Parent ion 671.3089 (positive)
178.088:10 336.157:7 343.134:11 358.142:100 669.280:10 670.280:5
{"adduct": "[2M+H]+", "formula": "C21H21NO3", "precursor_ion": "C42H43N2O6+", "groups": "carboxylic acid, amide, benzene ring", "smiles": "O=C(O)C1CCN(C(=O)Cc2ccc3c(c2)CCC3)c2ccccc21", "instrument": "Bruker timsTOF Pro 2", "collision_energy": "40 eV", "ccs": "241.1"}
